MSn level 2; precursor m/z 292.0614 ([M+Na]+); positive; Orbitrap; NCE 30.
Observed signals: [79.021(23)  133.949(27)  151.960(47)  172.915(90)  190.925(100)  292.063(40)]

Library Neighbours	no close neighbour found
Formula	C12H15NO4S
Smiles	c1(S(=O)(=O)N2CCCCC2C(=O)O)ccccc1
